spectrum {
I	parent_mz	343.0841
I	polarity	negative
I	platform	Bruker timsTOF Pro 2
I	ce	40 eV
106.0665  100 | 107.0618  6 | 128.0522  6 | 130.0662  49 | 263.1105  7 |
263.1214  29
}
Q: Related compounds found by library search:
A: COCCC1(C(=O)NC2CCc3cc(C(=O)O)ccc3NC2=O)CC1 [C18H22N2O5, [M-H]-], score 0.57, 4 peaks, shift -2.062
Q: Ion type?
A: [M+Cl]-
Q: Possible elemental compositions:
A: C10H17F5N2O3 (-4.0 ppm), C18H16N2O3 (-4.5 ppm), C15H26Cl2S (+4.8 ppm); 42 CHNOPSFCl formulas within 10 ppm
Q: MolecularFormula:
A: C18H16N2O3
Q: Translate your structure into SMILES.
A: O=C(O)Cc1cccc(NC(=O)Cc2c[nH]c3ccccc23)c1
